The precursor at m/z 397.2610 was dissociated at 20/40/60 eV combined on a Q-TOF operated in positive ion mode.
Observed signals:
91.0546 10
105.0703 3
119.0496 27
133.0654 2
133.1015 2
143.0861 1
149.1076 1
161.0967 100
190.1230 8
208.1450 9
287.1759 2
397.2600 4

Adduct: [M+H]+
Neutral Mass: 396.2525
Precursor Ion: C23H33N4O2+
Fragments: 208.1450 C11H18N3O+, 190.1230 C12H16NO+, 161.0967 C11H13O+, 119.0496 C8H7O+, 91.0546 C7H7+
Diagnostic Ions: 91.0546 = benzyl/tropylium
Formula: C23H32N4O2
Rdbe: 10
Groups: lactam, secondary amine, benzene ring, pyrazole
Smiles: CC1(C)Cc2cccc(CNCC3CC(=O)N(C)C3c3c(C)nn(C)c3C)c2O1
